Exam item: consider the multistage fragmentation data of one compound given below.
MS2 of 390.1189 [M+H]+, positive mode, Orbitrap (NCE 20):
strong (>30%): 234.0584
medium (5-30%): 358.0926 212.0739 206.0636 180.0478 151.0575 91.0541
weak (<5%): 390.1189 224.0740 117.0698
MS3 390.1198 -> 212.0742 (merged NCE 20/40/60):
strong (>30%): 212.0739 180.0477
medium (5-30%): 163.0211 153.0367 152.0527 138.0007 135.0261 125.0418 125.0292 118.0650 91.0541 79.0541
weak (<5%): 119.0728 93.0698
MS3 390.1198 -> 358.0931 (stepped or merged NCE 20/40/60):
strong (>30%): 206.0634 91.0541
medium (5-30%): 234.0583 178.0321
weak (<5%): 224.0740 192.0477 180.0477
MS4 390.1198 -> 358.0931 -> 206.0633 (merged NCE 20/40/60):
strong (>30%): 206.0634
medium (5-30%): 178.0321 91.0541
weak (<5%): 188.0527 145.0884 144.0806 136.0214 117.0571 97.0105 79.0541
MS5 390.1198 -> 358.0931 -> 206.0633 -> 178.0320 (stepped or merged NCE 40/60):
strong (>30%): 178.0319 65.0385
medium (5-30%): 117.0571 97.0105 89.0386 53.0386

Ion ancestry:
C20H24NO3S2+ -(C10H10OS)-> C10H14NO2S+
C20H24NO3S2+ -(CH4O)-> C19H20NO2S2+ -(C8H8OS)-> C11H12NOS+ -(C2H4)-> C9H8NOS+
formula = C20H23NO3S2
smiles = COC(=O)c1c(NC(=O)C(C)SCc2ccccc2)sc2c1CCCC2
name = methyl 2-{[2-(benzylsulfanyl)propanoyl]amino}-4,5,6,7-tetrahydro-1-benzothiophene-3-carboxylate
